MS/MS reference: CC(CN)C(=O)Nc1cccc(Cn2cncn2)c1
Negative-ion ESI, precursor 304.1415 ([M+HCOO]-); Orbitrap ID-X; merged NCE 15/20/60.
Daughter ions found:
[44.9977, 9],[68.0248, 46],[173.0826, 29],[258.1356, 100].
